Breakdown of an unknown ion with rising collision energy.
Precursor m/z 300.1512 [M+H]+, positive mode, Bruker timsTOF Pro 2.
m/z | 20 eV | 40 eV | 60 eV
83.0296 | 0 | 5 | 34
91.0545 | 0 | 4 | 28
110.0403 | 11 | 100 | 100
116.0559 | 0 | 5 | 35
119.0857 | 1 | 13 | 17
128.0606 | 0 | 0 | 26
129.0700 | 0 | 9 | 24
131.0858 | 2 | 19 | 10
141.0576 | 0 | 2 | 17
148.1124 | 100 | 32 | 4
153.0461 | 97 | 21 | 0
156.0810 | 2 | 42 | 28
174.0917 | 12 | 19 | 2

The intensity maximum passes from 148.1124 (C10H14N+) at low energy to 110.0403 (C6H5FN+) at high energy.
- what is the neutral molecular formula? C17H18FN3O
- Tentative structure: Cc1ccc2c(c1)CCN(C(=O)NCc1ncccc1F)C2
